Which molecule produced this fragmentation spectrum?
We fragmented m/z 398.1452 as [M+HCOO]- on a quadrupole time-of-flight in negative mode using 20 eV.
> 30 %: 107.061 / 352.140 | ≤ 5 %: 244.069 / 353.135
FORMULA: C16H18F3N5O
SMILES: Cc1cc(NC(=O)NCC2CCc3nc(C(F)(F)F)cn3C2)ccn1
NAME: 1-(2-methylpyridin-4-yl)-3-{[2-(trifluoromethyl)-5H,6H,7H,8H-imidazo[1,2-a]pyridin-6-yl]methyl}urea
